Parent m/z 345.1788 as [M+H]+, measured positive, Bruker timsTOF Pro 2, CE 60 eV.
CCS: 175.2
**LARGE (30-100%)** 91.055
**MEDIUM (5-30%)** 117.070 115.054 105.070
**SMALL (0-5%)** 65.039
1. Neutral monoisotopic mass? 344.1712
2. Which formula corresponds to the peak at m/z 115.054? C9H7+
3. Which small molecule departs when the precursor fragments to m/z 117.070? C8H15F3N2O2
4. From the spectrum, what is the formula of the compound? C17H23F3N2O2
5. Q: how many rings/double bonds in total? 6
6. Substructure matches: alcohol, urea, benzene ring, trifluoromethyl
7. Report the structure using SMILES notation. O=C(NC(CO)Cc1ccccc1)NC1CCCC(C(F)(F)F)C1
